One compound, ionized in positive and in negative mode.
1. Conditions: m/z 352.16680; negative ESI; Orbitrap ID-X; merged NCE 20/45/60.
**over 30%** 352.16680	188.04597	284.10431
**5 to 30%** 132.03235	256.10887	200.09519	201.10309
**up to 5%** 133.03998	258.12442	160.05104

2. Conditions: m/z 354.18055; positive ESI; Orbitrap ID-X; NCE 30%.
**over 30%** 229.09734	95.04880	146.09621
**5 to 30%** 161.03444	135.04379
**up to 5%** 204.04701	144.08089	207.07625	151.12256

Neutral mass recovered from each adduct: 353.1741 from 352.16680 as [M-H]-; 353.1733 from 354.18055 as [M+H]+.
formula	C20H23N3O3
fragments	from the [M-H]- precursor, 284.10431 C15H14N3O3-; 256.10887 C14H14N3O2-; 200.09519 C12H12N2O-; 188.04597 C9H6N3O2-; 132.03235 C7H4N2O-
smiles	Cc1ccoc1CN(C)C(=O)c1ccc2c(c1)[nH]c(=O)n2C1CCCC1
